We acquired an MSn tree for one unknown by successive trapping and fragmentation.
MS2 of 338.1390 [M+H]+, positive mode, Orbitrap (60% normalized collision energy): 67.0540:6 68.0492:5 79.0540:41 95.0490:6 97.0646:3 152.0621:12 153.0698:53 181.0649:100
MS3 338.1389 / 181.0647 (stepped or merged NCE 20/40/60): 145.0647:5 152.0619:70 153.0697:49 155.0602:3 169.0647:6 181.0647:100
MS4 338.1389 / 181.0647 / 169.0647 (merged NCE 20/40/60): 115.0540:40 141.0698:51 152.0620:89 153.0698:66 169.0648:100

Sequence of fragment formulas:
C20H20NO4+, minus C7H11NO3 gives C13H9O+, minus C gives C12H9O+
What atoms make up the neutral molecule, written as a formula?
C20H19NO4
Resolved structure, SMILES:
O=C(O)c1ccccc1-c1ccccc1C(=O)NC1CC2CCC1O2
